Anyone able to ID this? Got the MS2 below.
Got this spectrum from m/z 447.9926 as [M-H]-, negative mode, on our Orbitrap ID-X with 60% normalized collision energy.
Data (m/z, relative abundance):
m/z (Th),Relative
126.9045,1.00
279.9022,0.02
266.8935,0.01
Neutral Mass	449.0003
Precursor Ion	C15H16ClIN3O3-
Fragments	126.9045 I-
Formula	C15H17ClIN3O3
Rdbe	8
Groups	amide; phenol; aniline nitrogen; benzene ring; piperazine; aryl chloride
Smiles	C=CC(=O)N1CCN(C(=O)CNc2cc(I)c(Cl)cc2O)CC1
Name	K-Ras(G12C) inhibitor 12
